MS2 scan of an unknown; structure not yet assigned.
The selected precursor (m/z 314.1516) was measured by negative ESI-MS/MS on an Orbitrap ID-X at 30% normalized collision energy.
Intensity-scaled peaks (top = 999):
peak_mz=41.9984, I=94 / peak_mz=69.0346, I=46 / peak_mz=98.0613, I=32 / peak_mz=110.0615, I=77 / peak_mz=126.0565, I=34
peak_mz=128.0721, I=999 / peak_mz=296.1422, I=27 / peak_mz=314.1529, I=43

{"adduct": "[M-H]-", "neutral_mass": "315.1583", "precursor_ion": "C17H20N3O3-", "fragments": "128.0721 C6H10NO2-, 126.0565 C6H8NO2-, 110.0615 C6H8NO-, 98.0613 C5H8NO-, 69.0346 C4H5O-, 41.9984 CNO-", "diagnostic_ions": "41.9984 = cyanate", "formula": "C17H21N3O3", "rdbe": "9", "groups": "amide, methoxy, benzene ring, pyridine", "smiles": "COc1ccc2ccc(NCC3(C(N)=O)CCOCC3)nc2c1"}
